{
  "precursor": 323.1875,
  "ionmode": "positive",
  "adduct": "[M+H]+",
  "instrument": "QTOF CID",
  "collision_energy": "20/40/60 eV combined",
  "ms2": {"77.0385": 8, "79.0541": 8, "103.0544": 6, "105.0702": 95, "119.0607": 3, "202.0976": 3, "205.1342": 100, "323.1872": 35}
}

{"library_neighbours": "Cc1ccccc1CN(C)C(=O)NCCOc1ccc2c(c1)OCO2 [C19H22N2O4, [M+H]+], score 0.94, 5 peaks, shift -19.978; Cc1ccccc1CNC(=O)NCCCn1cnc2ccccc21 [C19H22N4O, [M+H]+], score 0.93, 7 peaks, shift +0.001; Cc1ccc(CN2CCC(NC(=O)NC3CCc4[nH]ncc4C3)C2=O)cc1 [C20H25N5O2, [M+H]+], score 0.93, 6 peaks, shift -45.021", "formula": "C19H22N4O", "precursor_ion": "C19H23N4O+", "fragments": "205.1342 C12H17N2O+; 105.0702 C8H9+; 103.0544 C8H7+; 79.0541 C6H7+; 77.0385 C6H5+", "diagnostic_ions": "77.0385 = phenyl", "smiles": "Cc1cccc(CNC(=O)NCCCn2cnc3ccccc32)c1"}
